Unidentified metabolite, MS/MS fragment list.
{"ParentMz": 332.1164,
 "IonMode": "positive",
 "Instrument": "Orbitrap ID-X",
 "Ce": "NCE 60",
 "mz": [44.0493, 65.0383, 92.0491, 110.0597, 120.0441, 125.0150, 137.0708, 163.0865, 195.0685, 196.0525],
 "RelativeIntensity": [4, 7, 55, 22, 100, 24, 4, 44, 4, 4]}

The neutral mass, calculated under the [M+H]+ assumption, is 332.1164 - 1.0073 = 331.1091 Da.
Mass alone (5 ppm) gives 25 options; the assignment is C17H18ClN3O2, error +1.1 ppm, RDBE 10.
Product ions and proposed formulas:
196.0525 C10H11ClNO+, loss of C7H8N2O
163.0865 C9H11N2O+, loss of C8H8ClNO
137.0708 C7H9N2O+, loss of C10H10ClNO
125.0150 C7H6Cl+, loss of C10H13N3O2; chlorobenzyl
120.0441 C7H6NO+, loss of C10H13ClN2O
92.0491 C6H6N+, loss of C11H13ClN2O2
44.0493 C2H6N+, loss of C15H13ClN2O2
Candidate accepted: Cc1ccc(C(=O)NCCNC(=O)Cc2ccc(Cl)cc2)cn1, C17H18ClN3O2.
